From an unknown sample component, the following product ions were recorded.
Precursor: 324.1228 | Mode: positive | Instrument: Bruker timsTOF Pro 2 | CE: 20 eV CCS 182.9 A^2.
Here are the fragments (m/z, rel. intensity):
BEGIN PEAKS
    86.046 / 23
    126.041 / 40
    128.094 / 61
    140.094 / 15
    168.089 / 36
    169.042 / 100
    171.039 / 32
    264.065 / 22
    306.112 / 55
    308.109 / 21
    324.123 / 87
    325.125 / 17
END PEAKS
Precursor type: [M+H]+. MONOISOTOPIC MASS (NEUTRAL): 323.1149. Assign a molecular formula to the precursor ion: C14H19ClN5O2+. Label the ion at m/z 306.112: C14H17ClN5O+. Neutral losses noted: H2O (water) to 306.112. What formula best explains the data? C14H18ClN5O2. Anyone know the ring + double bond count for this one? 8. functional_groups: amide; benzene ring; aryl chloride. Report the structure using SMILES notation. CCCn1nnc(NC(=O)COc2cc(C)c(Cl)c(C)c2)n1.
